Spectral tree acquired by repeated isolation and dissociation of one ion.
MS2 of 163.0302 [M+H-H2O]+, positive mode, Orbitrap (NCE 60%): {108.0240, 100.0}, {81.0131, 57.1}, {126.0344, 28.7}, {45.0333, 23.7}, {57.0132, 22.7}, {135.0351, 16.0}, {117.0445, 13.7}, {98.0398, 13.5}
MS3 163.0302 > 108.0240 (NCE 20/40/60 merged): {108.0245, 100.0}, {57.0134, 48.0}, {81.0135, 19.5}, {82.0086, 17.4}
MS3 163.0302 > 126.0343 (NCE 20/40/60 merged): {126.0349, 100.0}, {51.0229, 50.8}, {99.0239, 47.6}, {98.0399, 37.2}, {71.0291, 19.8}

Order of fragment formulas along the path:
C8H4FN2O+ -(C2HNO)-> C6H3FN+
FORMULA: C8H5FN2O2
SMILES: O=C(O)c1cc(F)cc2[nH]cnc12
NAME: 6-fluoro-1H-1,3-benzodiazole-4-carboxylic acid
